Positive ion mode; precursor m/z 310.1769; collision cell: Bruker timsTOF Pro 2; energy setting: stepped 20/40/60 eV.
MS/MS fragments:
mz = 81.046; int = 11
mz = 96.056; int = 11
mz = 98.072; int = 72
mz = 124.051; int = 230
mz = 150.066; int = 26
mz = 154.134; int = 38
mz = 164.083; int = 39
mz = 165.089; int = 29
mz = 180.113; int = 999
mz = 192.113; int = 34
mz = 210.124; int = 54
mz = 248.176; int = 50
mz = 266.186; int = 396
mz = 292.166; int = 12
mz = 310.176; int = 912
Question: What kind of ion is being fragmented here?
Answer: [M+H]+
Question: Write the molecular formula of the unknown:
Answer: C15H23N3O4
Question: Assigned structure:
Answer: n1c(C(C)(C)C)cc(NC(=O)C2(C(=O)O)CCOCC2)n1C
